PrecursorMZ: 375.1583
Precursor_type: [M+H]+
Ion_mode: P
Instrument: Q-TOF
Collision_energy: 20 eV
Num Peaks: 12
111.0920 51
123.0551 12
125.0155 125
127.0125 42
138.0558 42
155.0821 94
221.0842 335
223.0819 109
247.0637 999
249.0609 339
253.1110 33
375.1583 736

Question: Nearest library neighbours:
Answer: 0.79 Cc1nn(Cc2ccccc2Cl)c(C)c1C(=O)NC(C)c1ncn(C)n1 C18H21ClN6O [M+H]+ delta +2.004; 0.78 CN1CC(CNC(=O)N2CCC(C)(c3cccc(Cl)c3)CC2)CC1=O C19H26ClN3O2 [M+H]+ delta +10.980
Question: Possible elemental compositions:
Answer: C19H23ClN4O2 (+0.2 ppm), C14H20F2N6O4 (-1.0 ppm), C9H20F6N6O3 (+2.4 ppm), C13H27FN2O7S (-3.4 ppm); 97 CHNOPSFCl formulas within 10 ppm
Question: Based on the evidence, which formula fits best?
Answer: C19H23ClN4O2
Question: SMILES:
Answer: Cc1nn(Cc2ccc(Cl)cc2)c(C)c1C(=O)NC1CCC(C(N)=O)C1
